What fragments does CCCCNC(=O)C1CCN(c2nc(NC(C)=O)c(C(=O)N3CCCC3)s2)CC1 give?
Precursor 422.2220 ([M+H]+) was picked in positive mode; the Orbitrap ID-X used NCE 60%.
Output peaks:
strong (>30%): 72.081 74.096 196.018 208.054 210.160 250.064 281.143 309.138
